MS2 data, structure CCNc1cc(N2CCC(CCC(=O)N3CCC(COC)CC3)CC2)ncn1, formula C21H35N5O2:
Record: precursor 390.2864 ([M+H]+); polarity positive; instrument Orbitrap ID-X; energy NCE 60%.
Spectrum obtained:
30-100% at m/z 261.1710 [C14H21N4O+],151.0973 [C7H11N4+],130.1221 [C7H16NO+],98.0958 [C6H12N+].
5-30% at m/z 390.2866,243.1604 [C14H19N4+],233.1400,177.1125 [C9H13N4+],165.1127 [C8H13N4+],139.0971 [C6H11N4+],57.0443.
0-5% at m/z 95.0851 [C7H11+].
